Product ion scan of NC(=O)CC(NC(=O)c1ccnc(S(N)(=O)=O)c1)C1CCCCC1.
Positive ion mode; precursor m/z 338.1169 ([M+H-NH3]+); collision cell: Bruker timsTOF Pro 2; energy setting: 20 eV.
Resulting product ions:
[95.0857 11] / [119.0859 2] / [137.0965 32] / [202.0304 4] / [214.0289 3] / [296.1067 100] / [298.1012 4] / [338.1169 43].
Collision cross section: 185.1
